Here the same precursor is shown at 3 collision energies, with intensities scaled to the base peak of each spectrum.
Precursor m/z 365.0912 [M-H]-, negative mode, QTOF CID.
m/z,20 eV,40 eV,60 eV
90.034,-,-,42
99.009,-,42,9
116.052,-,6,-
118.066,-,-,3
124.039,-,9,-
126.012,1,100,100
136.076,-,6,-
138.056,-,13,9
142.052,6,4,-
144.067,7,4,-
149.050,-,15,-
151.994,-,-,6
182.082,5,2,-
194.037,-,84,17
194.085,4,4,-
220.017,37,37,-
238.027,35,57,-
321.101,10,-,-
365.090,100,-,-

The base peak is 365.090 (C17H18ClN2O5-) when the collision energy is low and 126.012 (C6H5ClN-) when it is high.
Main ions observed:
321.101 C16H18ClN2O3-; 220.017 C11H7ClNO2-; 194.037 C10H9ClNO-; 138.056 C7H8NO2-; 126.012 C6H5ClN-; 99.009 C4H3O3-; 90.034 C6H4N-
Formula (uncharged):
C17H19ClN2O5
What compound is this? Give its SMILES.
O=C(O)CC1CN(C(=O)C2CC(=O)N(c3ccccc3Cl)C2)CCO1
